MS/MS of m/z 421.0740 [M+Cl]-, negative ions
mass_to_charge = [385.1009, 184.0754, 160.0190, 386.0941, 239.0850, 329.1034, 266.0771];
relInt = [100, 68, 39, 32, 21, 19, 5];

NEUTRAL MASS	386.1049
FORMULA	C18H18N4O4S
NAME	2-(1-methyl-1H-imidazole-4-sulfonamido)-N-(4-phenoxyphenyl)acetamide
SMILES	Cn1cnc(S(=O)(=O)NCC(=O)Nc2ccc(Oc3ccccc3)cc2)c1
INSTRUMENT	Bruker timsTOF Pro 2
COLLISION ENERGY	40 eV
CCS	192.5
